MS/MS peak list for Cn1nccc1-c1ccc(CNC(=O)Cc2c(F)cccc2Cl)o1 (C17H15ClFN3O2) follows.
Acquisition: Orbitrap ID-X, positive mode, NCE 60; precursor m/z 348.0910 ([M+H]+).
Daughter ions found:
162.079 (5), 161.071 (100, C9H9N2O+), 149.071 (3, C8H9N2O+), 147.055 (25, C8H7N2O+), 143.006 (27, C7H5ClF+), 134.060 (6, C8H8NO+), 133.076 (15, C8H9N2+), 120.044 (4, C7H6NO+), 119.060 (4, C7H7N2+), 118.052 (6, C7H6N2+), 116.049 (3), 109.039 (8), 106.065 (13), 104.049 (6), 92.049 (5, C6H6N+), 79.054 (7)
